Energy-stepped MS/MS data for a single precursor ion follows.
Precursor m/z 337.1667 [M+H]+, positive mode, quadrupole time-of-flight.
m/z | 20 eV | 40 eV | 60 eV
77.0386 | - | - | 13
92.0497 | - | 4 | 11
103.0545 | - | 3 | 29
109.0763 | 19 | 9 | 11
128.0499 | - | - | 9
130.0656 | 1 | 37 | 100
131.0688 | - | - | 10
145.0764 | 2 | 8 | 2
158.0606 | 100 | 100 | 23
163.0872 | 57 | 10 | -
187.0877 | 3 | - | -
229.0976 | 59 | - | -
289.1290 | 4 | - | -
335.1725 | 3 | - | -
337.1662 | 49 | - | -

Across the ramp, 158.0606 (C10H8NO+) is the base peak at the low end and 130.0656 (C9H8N+) at the high end.
What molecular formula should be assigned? C19H20N4O2. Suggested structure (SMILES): Cc1cccc(NC(=O)CCNC(=O)c2cccc3c2ccn3C)n1.
